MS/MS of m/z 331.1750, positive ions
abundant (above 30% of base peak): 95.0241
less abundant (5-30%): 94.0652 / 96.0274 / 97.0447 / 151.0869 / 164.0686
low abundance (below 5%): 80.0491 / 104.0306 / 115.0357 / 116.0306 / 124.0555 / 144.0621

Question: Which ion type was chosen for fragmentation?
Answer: [M+H]+
Question: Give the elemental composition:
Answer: C15H21F3N4O
Question: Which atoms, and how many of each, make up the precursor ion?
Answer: C15H22F3N4O+
Question: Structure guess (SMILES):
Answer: CC(C)Cn1ccc(C(=O)NCC23CNCC2(C(F)(F)F)C3)n1
Question: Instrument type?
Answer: Bruker timsTOF Pro 2
Question: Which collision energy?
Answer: 60 eV
Question: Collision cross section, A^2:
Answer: 176.3
